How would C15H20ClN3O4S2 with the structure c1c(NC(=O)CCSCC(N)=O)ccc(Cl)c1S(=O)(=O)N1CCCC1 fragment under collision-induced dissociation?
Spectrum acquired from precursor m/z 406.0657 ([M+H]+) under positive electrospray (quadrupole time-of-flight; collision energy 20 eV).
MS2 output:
mz,intensity,formula
261.046,100,C10H14ClN2O2S+
146.028,34,C5H8NO2S+
118.032,31,C4H8NOS+
129.001,28,C5H5O2S+
273.046,26,C11H14ClN2O2S+
361.045,22,C14H18ClN2O3S2+
406.066,16,C15H21ClN3O4S2+
389.040,12,C15H18ClN2O4S2+
315.057,6,C13H16ClN2O3S+
297.045,4,C13H14ClN2O2S+
347.029,4,C13H16ClN2O3S2+
